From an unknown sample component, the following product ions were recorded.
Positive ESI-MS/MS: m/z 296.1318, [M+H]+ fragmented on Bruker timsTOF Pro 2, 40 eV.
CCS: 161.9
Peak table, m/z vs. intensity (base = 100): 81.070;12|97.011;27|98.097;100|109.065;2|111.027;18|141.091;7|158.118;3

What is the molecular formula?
C15H21NO3S
Write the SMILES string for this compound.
COC(=O)C1(NC(=O)CCc2ccsc2)CCCCC1
